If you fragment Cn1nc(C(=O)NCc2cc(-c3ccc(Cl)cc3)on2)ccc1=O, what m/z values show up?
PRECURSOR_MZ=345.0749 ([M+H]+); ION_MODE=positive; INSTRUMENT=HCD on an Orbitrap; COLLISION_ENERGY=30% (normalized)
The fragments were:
**strong, above 30% of base peak** 155.0446 137.0342 [C6H5N2O2+]
**medium, 5-30%** 166.0609 [C7H8N3O2+]
